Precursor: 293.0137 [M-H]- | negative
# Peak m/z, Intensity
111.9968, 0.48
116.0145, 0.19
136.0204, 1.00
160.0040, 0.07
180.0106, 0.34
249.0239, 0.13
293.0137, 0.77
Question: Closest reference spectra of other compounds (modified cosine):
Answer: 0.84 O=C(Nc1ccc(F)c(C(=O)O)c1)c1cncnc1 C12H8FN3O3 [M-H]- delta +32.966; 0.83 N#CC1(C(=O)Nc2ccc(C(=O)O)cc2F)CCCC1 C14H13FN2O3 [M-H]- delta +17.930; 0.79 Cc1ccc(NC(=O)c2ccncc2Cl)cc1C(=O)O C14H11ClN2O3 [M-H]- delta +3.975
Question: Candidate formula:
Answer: C13H8ClFN2O3
Question: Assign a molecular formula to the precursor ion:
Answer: C13H7ClFN2O3-
Question: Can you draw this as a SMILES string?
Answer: O=C(O)c1cc(NC(=O)c2ccncc2Cl)ccc1F
Question: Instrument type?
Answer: Bruker timsTOF Pro 2
Question: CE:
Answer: 20/40/60 eV combined
Question: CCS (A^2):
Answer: 161.0
